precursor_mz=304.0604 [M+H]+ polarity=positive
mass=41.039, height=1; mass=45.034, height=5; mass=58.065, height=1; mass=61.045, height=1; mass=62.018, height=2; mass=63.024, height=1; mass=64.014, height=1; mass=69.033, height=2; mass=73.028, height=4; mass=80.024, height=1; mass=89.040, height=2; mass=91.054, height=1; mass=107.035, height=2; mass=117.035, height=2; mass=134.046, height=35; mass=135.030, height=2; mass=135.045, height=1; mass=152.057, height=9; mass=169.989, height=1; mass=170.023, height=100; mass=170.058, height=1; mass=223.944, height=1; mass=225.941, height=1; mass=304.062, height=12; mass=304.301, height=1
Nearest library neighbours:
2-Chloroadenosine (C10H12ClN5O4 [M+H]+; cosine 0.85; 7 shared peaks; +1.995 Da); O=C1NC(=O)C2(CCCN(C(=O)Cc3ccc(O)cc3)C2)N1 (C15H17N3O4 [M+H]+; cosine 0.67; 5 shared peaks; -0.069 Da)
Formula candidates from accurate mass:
C10H11ClFN5O3 (-1.1 ppm), C10H13N3O6S (+2.0 ppm), C13H10ClN5O2 (+2.7 ppm), C8H18NO7PS (-3.4 ppm); 32 CHNOPSFCl formulas within 5 ppm
What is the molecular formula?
C10H11ClFN5O3
Report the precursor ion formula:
C10H12ClFN5O3+
Assign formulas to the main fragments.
170.023 C5H5ClN5+, 134.046 C5H4N5+, 73.028 C3H5O2+, 45.034 C2H5O+
What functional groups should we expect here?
alcohol, imidazole, pyrimidine, aryl chloride
In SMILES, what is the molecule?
Nc1nc(Cl)nc2c1ncn2C1OC(CO)C(O)C1F
What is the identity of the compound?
Clofarabine
Instrument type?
Orbitrap ID-X
Energy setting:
merged NCE 20/30/60
